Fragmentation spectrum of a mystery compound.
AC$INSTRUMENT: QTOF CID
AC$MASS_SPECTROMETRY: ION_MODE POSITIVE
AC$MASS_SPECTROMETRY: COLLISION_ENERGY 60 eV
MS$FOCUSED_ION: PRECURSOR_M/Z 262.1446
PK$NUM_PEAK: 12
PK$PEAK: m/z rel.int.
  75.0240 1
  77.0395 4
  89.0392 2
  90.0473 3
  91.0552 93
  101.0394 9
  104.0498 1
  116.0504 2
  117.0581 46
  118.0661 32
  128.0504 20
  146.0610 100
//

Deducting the [M+H]+ adduct from the precursor gives 262.1446 - 1.0073 = 261.1373 Da.
10 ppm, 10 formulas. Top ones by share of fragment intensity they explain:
C8H19N7OS +0.6 ppm, 32%
C15H19NO3 +3.2 ppm, 99%
C13H16FN5 -6.3 ppm, 68%
C8H16FN7O2 +9.1 ppm, 85%
Assigned: C15H19NO3; ppm error +3.2; rings + double bonds 7.
Product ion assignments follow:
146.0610 C9H8NO+, loss of C6H12O2
128.0504 C9H6N+, loss of C6H14O3
118.0661 C8H8N+, loss of C7H12O3
117.0581 C8H7N+, loss of C7H13O3
77.0395 C6H5+, loss of C9H15NO3; phenyl
The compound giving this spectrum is 1-(propan-2-yloxy)-3-(quinolin-3-yloxy)propan-2-ol, C15H19NO3, SMILES C(O)(COc1cnc2ccccc2c1)COC(C)C.
